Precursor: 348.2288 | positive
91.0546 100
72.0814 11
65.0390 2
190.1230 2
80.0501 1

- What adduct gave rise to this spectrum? [M+H]+
- What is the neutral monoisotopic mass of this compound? 347.2209
- Formula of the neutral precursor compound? C19H29N3O3
- SMILES: CC(=O)NC(C(=O)NCC1CC(O)CN1Cc1ccccc1)C(C)C
- Identified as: N-{[(2R,4R)-1-benzyl-4-hydroxypyrrolidin-2-yl]methyl}-2-acetamido-3-methylbutanamide
- Instrument: Bruker timsTOF Pro 2
- Energy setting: 60 eV
- CCS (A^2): 182.8
